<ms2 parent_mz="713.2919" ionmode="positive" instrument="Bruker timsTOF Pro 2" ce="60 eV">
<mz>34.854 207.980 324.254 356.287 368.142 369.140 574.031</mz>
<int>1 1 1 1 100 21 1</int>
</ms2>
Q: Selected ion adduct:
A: [2M+Na]+
Q: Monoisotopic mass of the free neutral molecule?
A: 345.1511
Q: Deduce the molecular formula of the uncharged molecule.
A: C18H23N3O2S
Q: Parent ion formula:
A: C36H46N6NaO4S2+
